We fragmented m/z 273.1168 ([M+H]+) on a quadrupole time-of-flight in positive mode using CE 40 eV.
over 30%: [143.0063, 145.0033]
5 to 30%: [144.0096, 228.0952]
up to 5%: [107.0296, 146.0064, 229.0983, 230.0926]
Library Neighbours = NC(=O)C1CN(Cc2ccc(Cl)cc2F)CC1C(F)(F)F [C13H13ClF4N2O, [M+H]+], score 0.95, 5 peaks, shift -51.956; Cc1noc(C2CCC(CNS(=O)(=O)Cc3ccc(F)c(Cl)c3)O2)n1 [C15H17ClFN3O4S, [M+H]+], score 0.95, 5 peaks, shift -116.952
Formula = C13H18ClFN2O
Fragments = 228.0952 C12H16ClFN+; 143.0063 C7H5ClF+
Groups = amide, secondary amine, benzene ring, aryl fluoride, aryl chloride
Smiles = CC(C)(C)C(NCc1cc(F)ccc1Cl)C(N)=O
